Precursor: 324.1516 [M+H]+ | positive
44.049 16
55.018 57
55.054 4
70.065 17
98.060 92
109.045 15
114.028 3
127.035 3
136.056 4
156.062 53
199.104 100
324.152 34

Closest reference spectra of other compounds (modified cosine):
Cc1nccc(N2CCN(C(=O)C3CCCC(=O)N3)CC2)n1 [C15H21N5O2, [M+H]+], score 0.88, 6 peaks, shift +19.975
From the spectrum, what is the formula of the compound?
C16H19F2N3O2
Precursor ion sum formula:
C16H20F2N3O2+
Write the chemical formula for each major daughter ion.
199.104 C10H13F2N2+; 156.062 C8H8F2N+; 136.056 C8H7FN+; 109.045 C7H6F+; 98.060 C5H8NO+; 70.065 C4H8N+; 55.018 C3H3O+; 44.049 C2H6N+
Detected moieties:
amide; lactam; aniline nitrogen; benzene ring; piperazine; aryl fluoride
Resolved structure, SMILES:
O=C1CCCC(C(=O)N2CCN(c3cccc(F)c3F)CC2)N1
Instrument:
Orbitrap ID-X, MSn scans merged into one pseudo-MS2
Collision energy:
NCE 20/30/40/60 merged
